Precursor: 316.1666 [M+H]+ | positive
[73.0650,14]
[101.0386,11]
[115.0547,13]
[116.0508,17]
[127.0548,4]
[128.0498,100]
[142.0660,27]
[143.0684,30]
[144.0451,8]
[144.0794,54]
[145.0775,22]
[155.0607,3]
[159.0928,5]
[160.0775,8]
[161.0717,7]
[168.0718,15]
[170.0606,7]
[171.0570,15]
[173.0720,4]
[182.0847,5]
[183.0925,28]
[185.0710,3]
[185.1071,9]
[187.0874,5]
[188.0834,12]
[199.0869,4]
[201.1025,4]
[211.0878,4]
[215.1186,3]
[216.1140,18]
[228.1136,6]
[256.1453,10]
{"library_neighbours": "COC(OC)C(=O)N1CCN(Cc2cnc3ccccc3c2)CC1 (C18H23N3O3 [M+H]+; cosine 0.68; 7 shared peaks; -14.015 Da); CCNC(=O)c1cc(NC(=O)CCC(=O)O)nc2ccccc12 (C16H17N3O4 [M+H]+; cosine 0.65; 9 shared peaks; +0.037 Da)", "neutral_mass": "315.1583", "candidate_formulas": "C8H23FN7O3P (+2.9 ppm), C17H21N3O3 (+3.3 ppm), C12H19F2N7O (-8.2 ppm); 33 CHNOPSFCl formulas within 10 ppm", "formula": "C17H21N3O3", "groups": "amide, methoxy, benzene ring, pyridine", "smiles": "CCNC(=O)c1cc(NC(=O)C(C)(C)OC)nc2ccccc12", "instrument": "Bruker timsTOF Pro 2", "collision_energy": "60 eV", "ccs": "181.2"}
